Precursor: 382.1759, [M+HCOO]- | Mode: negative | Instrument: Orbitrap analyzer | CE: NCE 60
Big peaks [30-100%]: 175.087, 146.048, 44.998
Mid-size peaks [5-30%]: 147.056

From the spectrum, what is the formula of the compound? C20H23N3O2. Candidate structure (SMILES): c1cccc(CCCNC(=O)Nc2ccc3c(c2)CC(=O)N3CC)c1.
